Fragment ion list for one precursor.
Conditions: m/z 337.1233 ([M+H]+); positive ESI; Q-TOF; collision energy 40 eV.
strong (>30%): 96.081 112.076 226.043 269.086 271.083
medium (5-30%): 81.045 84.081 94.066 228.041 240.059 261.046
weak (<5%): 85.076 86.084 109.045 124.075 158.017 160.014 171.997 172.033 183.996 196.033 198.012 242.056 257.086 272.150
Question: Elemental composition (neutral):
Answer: C16H18ClFN4O
Question: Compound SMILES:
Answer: O=C(Nc1ccc(F)c(Cl)c1)C1CCN(Cc2ncc[nH]2)CC1
